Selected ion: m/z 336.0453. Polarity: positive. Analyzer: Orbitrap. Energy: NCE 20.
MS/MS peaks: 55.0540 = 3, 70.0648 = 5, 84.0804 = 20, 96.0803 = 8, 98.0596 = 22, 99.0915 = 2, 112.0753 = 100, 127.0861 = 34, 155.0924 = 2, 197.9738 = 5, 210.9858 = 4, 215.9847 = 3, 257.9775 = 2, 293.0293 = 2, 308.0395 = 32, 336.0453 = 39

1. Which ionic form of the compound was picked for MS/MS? [M+H]+
2. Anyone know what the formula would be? C13H14BrN5O
3. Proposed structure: O=C(Cn1nnc(-c2ccc(Br)cc2)n1)N1CCCC1
